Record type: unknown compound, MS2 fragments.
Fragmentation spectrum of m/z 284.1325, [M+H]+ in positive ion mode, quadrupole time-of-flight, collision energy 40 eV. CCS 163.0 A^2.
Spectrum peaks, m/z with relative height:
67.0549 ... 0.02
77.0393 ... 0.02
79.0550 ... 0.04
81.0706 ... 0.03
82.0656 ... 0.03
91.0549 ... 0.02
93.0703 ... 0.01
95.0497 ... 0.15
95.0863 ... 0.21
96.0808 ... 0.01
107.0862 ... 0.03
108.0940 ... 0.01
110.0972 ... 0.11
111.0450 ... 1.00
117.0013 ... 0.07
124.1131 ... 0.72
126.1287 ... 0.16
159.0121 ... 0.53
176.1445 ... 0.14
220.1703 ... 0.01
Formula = C14H21NO3S
Smiles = Cc1cc(S(=O)(=O)N2CC3CCCCC3C2)c(C)o1
